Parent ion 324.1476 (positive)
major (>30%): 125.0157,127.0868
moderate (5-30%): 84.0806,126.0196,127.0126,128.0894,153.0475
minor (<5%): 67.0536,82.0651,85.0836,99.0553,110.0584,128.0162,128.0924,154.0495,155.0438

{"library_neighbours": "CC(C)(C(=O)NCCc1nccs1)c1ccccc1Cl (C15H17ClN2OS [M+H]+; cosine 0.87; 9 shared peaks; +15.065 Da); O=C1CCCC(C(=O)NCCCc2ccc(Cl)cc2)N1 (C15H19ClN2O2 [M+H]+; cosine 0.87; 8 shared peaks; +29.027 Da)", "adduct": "[M+H]+", "formula": "C16H22ClN3O2", "diagnostic_ions": "125.0157 = chlorobenzyl; 84.0806 = tetrahydropyridinium (piperidine type)", "groups": "amide, urea, benzene ring, piperidine, aryl chloride", "name": "4-[3-(2-chlorophenyl)-2-methylpropanamido]piperidine-1-carboxamide", "smiles": "CC(Cc1ccccc1Cl)C(=O)NC1CCN(C(N)=O)CC1", "instrument": "Bruker timsTOF Pro 2", "collision_energy": "40 eV", "ccs": "169.4"}
